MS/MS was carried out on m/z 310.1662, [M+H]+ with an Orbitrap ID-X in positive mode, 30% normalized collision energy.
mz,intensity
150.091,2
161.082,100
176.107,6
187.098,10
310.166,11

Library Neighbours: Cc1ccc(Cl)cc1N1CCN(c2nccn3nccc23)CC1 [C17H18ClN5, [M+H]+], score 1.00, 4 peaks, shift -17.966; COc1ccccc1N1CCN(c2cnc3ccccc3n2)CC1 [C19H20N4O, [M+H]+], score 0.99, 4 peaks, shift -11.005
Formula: C17H19N5O
Fragments: 187.098 C10H11N4+, 176.107 C11H14NO+, 161.082 C8H9N4+
Smiles: COc1cccc(N2CCN(c3nccn4nccc34)CC2)c1
